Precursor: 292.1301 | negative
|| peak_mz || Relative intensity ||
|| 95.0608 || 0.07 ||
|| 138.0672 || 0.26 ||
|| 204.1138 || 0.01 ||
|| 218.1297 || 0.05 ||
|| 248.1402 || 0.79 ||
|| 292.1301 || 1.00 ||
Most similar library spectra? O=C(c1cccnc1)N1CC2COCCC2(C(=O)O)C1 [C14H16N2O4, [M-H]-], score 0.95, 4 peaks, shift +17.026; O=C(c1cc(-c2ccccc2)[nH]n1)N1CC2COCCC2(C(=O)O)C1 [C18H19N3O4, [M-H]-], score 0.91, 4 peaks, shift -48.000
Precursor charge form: [M-H]-
Elemental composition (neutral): C14H19N3O4
What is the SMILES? O1CCC2(C(=O)O)CN(C(=O)c3cc(CC)[nH]n3)CC2C1
Instrument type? Bruker timsTOF Pro 2
CE: stepped 20/40/60 eV
Collision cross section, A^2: 171.1
